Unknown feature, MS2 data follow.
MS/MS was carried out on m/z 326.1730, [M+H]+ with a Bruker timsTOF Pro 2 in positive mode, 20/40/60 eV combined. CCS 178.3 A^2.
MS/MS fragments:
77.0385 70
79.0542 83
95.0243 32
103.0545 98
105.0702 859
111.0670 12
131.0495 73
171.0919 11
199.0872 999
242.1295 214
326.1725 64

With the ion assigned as [M+H]+, the free molecule has mass 326.1730 - 1.0073 = 325.1657.
How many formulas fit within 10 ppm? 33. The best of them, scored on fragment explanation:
C13H20FN7O2 -1.6 ppm, 59%
C16H19N7O +1.9 ppm, 100%
C11H19F4N7 +5.9 ppm, 96%
Scoring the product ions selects C16H19N7O (mass error +1.9 ppm, RDBE 11).
Interpreting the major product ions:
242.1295 C14H16N3O+, loss of C2H4N4
199.0872 C12H11N2O+, loss of C4H9N5
105.0702 C8H9+, loss of C8H11N7O
103.0545 C8H7+, loss of C8H13N7O
79.0542 C6H7+, loss of C10H13N7O
Candidate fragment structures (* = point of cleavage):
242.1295 *C(C)NC(=O)c1ccn(CCc2ccccc2)n1
199.0872 *C(=O)c1ccn(CCc2ccccc2)n1
105.0702 *CCc1ccccc1
103.0545 *CCc1ccccc1
Correct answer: c1cn(CCc2ccccc2)nc1C(=O)NC(C)c1nnnn1C with formula C16H19N7O
